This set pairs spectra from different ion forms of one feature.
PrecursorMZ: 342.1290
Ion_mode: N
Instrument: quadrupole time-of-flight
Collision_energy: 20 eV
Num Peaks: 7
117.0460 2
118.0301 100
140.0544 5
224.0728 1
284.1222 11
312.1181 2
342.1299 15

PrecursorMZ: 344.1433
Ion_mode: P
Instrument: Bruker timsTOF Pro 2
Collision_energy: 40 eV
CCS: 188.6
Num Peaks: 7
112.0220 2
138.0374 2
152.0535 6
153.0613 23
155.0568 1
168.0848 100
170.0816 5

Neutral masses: 343.1363 from 342.1290 as [M-H]-, 343.1360 from 344.1433 as [M+H]+.
Question: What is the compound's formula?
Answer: C18H21N3O2S
Question: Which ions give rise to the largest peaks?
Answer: from the [M-H]- precursor, 284.1222 C16H18N3S-, 140.0544 C7H10NS-, 118.0301 C7H4NO-
Question: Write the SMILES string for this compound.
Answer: c1cc(C#N)ccc1OCC(=O)NC(C)c1nc(C(C)(C)C)cs1
